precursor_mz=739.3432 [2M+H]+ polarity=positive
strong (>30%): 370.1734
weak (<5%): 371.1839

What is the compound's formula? C18H22F3N3O2
Which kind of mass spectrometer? Bruker timsTOF Pro 2
Collision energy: 20 eV
CCS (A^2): 268.6
